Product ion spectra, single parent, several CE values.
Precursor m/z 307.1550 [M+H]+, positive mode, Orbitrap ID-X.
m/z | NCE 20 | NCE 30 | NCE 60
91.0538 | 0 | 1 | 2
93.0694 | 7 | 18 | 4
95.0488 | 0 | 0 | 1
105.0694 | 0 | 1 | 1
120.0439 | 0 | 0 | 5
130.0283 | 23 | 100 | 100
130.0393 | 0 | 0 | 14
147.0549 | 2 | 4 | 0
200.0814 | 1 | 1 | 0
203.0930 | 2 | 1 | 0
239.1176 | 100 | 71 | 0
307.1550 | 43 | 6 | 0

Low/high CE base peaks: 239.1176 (C15H15N2O+) / 130.0283 (C8H4NO+).
Give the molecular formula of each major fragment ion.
239.1176 C15H15N2O+; 130.0283 C8H4NO+; 93.0694 C7H9+
Which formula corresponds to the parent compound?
C18H18N4O
What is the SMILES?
N#Cc1cccc(C(=O)N2C3CCC2CC(n2cccn2)C3)c1
